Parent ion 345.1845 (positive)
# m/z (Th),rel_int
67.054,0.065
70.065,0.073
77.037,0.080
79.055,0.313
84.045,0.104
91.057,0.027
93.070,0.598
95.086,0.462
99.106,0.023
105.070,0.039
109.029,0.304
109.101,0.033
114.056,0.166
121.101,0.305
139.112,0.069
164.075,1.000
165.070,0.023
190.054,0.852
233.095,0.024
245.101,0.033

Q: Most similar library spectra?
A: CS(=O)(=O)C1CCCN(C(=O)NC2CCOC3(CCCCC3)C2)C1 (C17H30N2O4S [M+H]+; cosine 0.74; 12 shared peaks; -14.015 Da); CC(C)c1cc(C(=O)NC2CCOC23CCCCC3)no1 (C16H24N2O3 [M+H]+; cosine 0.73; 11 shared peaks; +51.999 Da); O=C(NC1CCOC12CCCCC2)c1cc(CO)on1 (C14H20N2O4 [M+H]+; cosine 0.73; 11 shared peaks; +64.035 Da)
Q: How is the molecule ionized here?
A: [M+H]+
Q: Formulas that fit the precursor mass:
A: C16H28N2O4S (+0.7 ppm), C13H26F2N2O6 (+3.9 ppm), C14H31ClFN2O2P (-6.8 ppm); 49 CHNOPSFCl formulas within 10 ppm
Q: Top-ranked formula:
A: C16H28N2O4S
Q: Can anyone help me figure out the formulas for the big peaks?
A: 190.054 C7H12NO3S+; 164.075 C6H14NO2S+; 95.086 C7H11+; 93.070 C7H9+; 79.055 C6H7+
Q: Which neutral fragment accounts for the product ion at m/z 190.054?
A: C9H17NO
Q: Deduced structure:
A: CC1CN(C(=O)NC2CCOC3(CCCC3)C2)CC(C)S1(=O)=O
Q: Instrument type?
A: Bruker timsTOF Pro 2
Q: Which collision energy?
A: 40 eV
Q: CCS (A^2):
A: 180.9
